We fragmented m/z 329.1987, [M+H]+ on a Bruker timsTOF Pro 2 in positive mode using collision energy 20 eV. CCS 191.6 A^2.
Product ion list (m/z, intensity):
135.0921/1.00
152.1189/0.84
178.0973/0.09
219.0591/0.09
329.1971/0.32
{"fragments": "178.0973 C9H12N3O+; 152.1189 C8H14N3+; 135.0921 C8H11N2+", "formula": "C18H24N4O2", "rdbe": "9", "smiles": "CCCOc1cccc(NC(=O)NCc2cn3c(n2)CCCC3)c1"}
